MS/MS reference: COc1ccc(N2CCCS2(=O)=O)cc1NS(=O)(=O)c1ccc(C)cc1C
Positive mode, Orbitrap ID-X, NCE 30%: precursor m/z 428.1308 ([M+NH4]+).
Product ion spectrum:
319.1113 = 20
242.0719 = 100
178.1100 = 5
